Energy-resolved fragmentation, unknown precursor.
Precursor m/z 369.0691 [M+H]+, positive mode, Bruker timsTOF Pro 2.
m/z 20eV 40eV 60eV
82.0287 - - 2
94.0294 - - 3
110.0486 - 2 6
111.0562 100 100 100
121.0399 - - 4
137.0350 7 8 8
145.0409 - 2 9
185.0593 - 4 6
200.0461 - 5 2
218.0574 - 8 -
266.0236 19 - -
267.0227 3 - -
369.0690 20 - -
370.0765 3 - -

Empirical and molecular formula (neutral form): C14H16N4O4S2. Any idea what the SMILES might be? Oc1ccncc1NC(=O)c1cc(S(=O)(=O)N2CCSCC2)c[nH]1.
